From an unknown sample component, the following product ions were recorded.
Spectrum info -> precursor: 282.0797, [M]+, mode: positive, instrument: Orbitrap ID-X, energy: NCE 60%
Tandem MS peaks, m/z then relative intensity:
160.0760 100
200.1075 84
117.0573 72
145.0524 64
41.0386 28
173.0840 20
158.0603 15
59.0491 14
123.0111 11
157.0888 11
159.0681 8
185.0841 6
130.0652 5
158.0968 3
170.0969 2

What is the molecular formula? C13H16NO4S+
In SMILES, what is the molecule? COc1ccc2c(ccc[n+]2CCCS(=O)(=O)O)c1
